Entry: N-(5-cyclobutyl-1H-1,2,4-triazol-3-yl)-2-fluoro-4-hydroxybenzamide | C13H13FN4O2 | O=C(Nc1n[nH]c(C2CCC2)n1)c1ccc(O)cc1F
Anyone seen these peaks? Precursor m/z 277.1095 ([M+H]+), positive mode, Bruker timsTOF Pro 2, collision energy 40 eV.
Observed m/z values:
| MZ | Relative | assignment |
| --- | --- | --- |
| 83.0302 | 4 | C5H4F+ |
| 111.0256 | 4 | C6H4FO+ |
| 111.0671 | 28 |  |
| 137.0469 | 14 |  |
| 139.0199 | 100 | C7H4FO2+ |
| 139.0987 | 10 |  |
| 231.0682 | 77 | C11H8FN4O+ |
| 249.0787 | 6 | C11H10FN4O2+ |
| 259.0991 | 10 | C13H12FN4O+ |
